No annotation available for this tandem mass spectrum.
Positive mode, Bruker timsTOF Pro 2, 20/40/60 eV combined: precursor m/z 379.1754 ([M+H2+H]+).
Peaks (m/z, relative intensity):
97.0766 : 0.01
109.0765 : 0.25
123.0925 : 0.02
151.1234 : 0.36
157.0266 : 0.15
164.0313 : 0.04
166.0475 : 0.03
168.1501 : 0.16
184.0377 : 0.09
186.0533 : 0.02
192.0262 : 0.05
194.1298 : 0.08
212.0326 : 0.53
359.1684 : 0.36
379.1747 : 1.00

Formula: C19H19F3N4O. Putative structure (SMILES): Cc1nn(C)cc1C1CCCN1C(=O)c1cc2ccc(C(F)(F)F)cc2[nH]1.
